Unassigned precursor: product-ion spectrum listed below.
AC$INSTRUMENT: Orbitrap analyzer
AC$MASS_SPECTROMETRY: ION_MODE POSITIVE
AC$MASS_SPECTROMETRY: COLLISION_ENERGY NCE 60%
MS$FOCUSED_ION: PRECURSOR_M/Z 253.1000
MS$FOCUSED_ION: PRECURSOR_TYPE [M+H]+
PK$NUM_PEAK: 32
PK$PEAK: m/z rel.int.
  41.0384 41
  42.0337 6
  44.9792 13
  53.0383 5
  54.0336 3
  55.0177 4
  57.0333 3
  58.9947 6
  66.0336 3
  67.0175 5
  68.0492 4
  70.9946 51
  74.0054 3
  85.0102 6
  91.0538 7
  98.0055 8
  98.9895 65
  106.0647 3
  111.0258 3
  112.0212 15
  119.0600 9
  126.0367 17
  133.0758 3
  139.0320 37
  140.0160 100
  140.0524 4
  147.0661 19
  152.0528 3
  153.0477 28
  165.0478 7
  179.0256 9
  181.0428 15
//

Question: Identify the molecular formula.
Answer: C12H16N2O2S
Question: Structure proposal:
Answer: Cc1nsc(C)c1C(=O)N(C1CC1)C1COC1
